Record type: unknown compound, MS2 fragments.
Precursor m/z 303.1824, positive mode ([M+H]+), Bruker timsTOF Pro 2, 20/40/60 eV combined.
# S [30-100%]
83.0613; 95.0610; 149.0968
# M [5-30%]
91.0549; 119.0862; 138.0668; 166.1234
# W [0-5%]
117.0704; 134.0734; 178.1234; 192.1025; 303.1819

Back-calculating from [M+H]+, 303.1824 - 1.0073 yields a neutral mass of 302.1751 Da.
17 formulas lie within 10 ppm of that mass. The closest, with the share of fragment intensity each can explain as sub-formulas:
C13H23FN4O3 -1.0 ppm, 97%
C16H22N4O2 +2.8 ppm, 100%
C11H23ClN8 +5.6 ppm, 99%
C9H19FN10O +7.9 ppm, 100%
C13H26N4O2S -8.4 ppm, 97%
Product-ion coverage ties C16H22N4O2 with C9H19FN10O; formula assigned as C16H22N4O2 (+2.8 ppm, RDBE 8).
The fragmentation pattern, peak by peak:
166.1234 C10H16NO+, loss of C6H7N3O
149.0968 C10H13O+, loss of C6H10N4O
138.0668 C6H8N3O+, loss of C10H15NO
119.0862 C9H11+, loss of C7H12N4O2
95.0610 C5H7N2+, loss of C11H16N2O2
91.0549 C7H7+, loss of C9H16N4O2; benzyl/tropylium
83.0613 C4H7N2+, loss of C12H16N2O2
Annotated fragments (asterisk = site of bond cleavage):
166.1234 *NCCc1ccc(C)c(OC)c1
149.0968 *CCc1ccc(C)c(OC)c1
138.0668 *C(=O)NCc1cnn(C)c1
119.0862 *CCc1ccc(C)c(*)c1
Solution: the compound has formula C16H22N4O2 and SMILES COc1cc(CCNC(=O)NCc2cnn(C)c2)ccc1C.
